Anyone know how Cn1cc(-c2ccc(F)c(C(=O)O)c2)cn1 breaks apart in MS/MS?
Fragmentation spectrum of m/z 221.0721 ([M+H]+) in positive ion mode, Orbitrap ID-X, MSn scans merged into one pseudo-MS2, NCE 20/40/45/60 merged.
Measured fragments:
221.0719 [100] "C11H10FN2O2+", 135.0477 [21], 109.0446 [18] "C7H6F+", 107.0291 [12] "C7H4F+", 148.0556 [11], 108.0369 [10], 130.0649 [9], 103.0540 [7], 83.0290 [7], 42.0337 [6], 203.0614 [5] "C11H8FN2O+", 160.0430 [4] "C9H5FN2+", 57.0135 [4], 95.0490 [4] "C6H7O+", 51.0229 [4], 89.0383 [4]
